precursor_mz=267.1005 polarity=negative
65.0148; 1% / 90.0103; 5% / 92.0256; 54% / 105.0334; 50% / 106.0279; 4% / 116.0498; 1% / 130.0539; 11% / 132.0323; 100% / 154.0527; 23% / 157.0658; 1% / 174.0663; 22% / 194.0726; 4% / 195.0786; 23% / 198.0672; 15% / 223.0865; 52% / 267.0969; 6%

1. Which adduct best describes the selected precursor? [M-H]-
2. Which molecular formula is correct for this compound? C13H12N6O
3. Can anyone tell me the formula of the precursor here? C13H11N6O-
4. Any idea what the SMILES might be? n1cnc2[nH]ncc2c1Nc1ccc(CC(N)=O)cc1
5. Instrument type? Bruker timsTOF Pro 2
6. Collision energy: 40 eV
7. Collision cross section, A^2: 165.1
